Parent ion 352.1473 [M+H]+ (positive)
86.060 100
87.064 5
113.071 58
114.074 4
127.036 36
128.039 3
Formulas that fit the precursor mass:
C8H21F3N7O3P (+1.3 ppm), C17H19F2N3O3 (+1.6 ppm), C9H23F2N5O5S (+3.5 ppm), C15H19ClFN7 (+7.3 ppm); 66 CHNOPSFCl formulas within 10 ppm
Write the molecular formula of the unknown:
C17H19F2N3O3
Ion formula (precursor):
C17H20F2N3O3+
Peak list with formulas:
127.036 C7H5F2+, 113.071 C5H9N2O+, 86.060 C4H8NO+
Structure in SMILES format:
c1(F)ccc(F)cc1CC(=O)N1CCOCC1c1nnc(C(C)C)o1
Which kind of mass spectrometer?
Bruker timsTOF Pro 2
CE:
40 eV
CCS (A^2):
177.6
